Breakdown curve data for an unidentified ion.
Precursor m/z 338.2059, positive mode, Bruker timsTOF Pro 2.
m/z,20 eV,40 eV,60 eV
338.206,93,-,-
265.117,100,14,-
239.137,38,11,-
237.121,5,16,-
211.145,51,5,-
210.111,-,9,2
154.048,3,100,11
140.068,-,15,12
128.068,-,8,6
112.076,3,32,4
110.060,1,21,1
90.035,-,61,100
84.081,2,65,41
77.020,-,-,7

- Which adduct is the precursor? [M+H]+
- Interpreted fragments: 265.117 C11H16F3N2O2+; 239.137 C10H18F3N2O+; 237.121 C10H16F3N2O+; 211.145 C11H19N2O2+; 154.048 C5H7F3NO+; 140.068 C5H9F3N+; 112.076 C6H10NO+; 110.060 C6H8NO+
- Chemical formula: C15H26F3N3O2
- SMILES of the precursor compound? CC(C)CNC(=O)N1CCCC(C(=O)N(C)CCC(F)(F)F)C1
